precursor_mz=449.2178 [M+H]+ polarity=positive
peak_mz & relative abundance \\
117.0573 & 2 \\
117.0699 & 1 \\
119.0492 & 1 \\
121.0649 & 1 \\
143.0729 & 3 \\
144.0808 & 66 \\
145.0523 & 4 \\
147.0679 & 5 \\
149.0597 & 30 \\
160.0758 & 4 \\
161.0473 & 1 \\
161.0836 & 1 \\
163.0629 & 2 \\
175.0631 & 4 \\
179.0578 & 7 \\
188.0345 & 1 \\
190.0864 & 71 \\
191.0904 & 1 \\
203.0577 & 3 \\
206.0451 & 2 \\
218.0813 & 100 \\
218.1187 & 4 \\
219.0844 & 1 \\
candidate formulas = C15H34F2N6O3S2 (+0.7 ppm), C25H28N4O4 (-1.2 ppm), C26H29FN4S (+1.8 ppm), C16H36N2O10S (+3.3 ppm), C21H35F2N2O2PS (-4.4 ppm); 81 CHNOPSFCl formulas within 5 ppm
formula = C25H28N4O4
smiles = COc1ccc(OC)c2c1cc(C(=O)NC(C)C(=O)NCCc1c[nH]c3ccccc13)n2C
instrument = Orbitrap ID-X
collision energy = NCE 60
